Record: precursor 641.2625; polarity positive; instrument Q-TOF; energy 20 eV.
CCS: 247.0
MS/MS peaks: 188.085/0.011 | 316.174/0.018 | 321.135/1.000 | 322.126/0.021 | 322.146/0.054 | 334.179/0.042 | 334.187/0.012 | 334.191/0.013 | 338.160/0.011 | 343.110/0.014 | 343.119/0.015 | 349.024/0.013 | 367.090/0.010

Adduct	[2M+H]+
Formula	C18H16N4O2
Precursor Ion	C36H33N8O4+
Name	3-phenyl-4-{1H-pyrrolo[2,3-b]pyridine-3-carbonyl}piperazin-2-one
Smiles	O=C1NCCN(C(=O)c2c[nH]c3ncccc23)C1c1ccccc1
